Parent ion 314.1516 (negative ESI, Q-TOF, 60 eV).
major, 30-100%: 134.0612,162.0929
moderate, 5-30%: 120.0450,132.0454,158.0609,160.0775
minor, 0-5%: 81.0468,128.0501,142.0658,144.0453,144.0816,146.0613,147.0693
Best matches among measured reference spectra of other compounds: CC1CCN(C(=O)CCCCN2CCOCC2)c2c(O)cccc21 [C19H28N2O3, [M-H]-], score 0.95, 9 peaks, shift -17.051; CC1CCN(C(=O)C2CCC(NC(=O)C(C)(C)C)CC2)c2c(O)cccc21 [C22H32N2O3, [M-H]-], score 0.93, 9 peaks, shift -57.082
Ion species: [M-H]-
What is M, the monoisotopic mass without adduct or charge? 315.1583
Which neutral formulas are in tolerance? C14H22FN3O4 (-1.8 ppm), C17H21N3O3 (+1.9 ppm), C13H25F3NO2P (+4.4 ppm), C8H26N7O2PS (-5.6 ppm), C13H27ClFNO4 (-7.6 ppm); 34 CHNOPSFCl formulas within 10 ppm
What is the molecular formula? C17H21N3O3
Which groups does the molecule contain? amide, phenol, benzene ring, pyrazole
Assigned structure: n1ccc(COCC(=O)N2CCC(C)c3cccc(O)c32)n1C
